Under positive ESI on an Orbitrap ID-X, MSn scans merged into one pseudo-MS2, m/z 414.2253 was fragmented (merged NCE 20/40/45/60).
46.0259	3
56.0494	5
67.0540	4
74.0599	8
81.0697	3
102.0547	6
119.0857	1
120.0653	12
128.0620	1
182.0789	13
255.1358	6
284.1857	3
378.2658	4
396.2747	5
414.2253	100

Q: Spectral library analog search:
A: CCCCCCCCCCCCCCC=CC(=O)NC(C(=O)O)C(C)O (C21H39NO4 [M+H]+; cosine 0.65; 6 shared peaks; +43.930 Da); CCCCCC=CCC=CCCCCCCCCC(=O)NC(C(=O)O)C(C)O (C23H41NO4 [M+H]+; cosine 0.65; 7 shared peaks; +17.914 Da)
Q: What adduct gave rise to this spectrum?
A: [M+Na]+
Q: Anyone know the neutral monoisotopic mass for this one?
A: 391.2359
Q: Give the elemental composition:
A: C22H33NO5
Q: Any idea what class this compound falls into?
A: Naphthofurans
Q: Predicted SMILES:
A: CC(=O)NC(C(=O)OC1CCC(C)(C)C2CCC3=C(COC3=O)C12C)C(C)C
Q: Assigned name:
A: Purpuride
Q: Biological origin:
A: Penicillium purpurogenum
